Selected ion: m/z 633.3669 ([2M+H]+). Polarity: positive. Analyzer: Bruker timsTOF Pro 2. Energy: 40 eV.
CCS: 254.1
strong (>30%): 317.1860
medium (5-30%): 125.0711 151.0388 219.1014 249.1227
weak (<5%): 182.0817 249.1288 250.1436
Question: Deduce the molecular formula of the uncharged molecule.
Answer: C18H24N2O3
Question: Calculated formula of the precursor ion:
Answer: C36H49N4O6+
Question: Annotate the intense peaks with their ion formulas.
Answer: 317.1860 C18H25N2O3+; 249.1227 C13H17N2O3+; 219.1014 C13H15O3+; 151.0388 C8H7O3+; 125.0711 C6H9N2O+
Question: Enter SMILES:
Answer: COc1cc(C(=O)N(C)C(C)CC#N)ccc1OC1CCCC1
